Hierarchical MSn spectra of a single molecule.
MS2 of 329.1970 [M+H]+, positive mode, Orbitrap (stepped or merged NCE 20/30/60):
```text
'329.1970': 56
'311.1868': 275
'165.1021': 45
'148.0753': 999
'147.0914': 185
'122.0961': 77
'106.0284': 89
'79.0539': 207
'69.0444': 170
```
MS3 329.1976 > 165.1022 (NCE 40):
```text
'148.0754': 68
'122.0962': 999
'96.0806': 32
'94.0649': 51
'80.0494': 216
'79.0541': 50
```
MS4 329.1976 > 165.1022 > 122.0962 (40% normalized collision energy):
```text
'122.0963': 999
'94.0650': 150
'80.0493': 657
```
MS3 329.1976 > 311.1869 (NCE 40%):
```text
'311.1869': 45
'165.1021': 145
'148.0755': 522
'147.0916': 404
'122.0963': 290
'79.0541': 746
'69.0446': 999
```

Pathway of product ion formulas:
C18H25N4O2+ -(C9H12N2O)-> C9H13N2O+ -(CHNO)-> C8H12N+
C18H25N4O2+ -(H2O)-> C18H23N4O+
formula: C18H24N4O2
smiles: O=C(NC1CC(Cn2cccn2)CC1O)c1cc2n(c1)CCCC2
